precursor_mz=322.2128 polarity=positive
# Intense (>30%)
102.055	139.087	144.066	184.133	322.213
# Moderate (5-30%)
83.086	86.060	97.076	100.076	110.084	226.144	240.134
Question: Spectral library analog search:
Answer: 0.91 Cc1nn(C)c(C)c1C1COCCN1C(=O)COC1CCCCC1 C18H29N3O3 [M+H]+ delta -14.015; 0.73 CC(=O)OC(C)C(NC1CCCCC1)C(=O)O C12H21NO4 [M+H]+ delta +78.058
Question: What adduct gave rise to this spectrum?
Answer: [M+H]+
Question: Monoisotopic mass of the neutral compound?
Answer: 321.2052
Question: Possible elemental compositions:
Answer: C17H27N3O3 (+0.9 ppm), C11H28N7O2P (+4.1 ppm), C15H32NO4P (-4.3 ppm); 15 CHNOPSFCl formulas within 10 ppm
Question: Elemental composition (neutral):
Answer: C17H27N3O3
Question: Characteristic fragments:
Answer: 100.076 = methylene-morpholinium
Question: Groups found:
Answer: amide, morpholine, pyrazole
Question: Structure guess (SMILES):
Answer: Cc1n[nH]c(C)c1C1COCCN1C(=O)COC1CCCCC1
Question: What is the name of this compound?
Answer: 2-(cyclohexyloxy)-1-[3-(3,5-dimethyl-1H-pyrazol-4-yl)morpholin-4-yl]ethan-1-one
Question: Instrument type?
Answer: Bruker timsTOF Pro 2
Question: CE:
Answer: stepped 20/40/60 eV
Question: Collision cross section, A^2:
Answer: 183.5
